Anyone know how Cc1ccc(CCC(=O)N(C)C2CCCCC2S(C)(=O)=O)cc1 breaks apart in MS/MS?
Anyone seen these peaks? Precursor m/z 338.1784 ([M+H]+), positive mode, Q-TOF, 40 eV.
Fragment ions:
77.039 21
79.055 27
81.001 20
81.070 85
91.055 30
105.071 479
112.113 474
117.071 24
119.087 280
192.106 999
194.102 64
CCS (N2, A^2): 176.3
